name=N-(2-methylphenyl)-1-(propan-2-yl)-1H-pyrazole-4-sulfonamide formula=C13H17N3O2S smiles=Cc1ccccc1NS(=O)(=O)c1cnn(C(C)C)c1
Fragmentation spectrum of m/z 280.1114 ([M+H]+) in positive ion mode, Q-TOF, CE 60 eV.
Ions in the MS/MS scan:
68.0376 = 7 / 77.0392 = 20 / 78.0342 = 2 / 79.0548 = 11 /
89.0392 = 4 / 90.0462 = 2 / 106.0656 = 100
CCS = 165.5
